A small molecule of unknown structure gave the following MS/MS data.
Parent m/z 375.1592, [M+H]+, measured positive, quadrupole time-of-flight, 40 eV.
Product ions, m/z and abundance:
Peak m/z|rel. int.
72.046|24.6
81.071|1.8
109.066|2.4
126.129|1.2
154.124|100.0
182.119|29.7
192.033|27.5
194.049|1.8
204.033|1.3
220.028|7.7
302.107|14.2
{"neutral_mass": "374.1510", "precursor_ion": "C19H24ClN4O2+", "fragments": "302.107 C16H17ClN3O+, 220.028 C10H7ClN3O+, 192.033 C9H7ClN3+, 182.119 C10H16NO2+, 154.124 C9H16NO+, 72.046 C3H6NO+", "formula": "C19H23ClN4O2", "rdbe": "10", "groups": "amide; benzene ring; pyrazole; aryl chloride", "smiles": "CN(C)C(=O)C1CCC(C(=O)Nc2ccc(Cl)cc2-n2cccn2)CC1"}
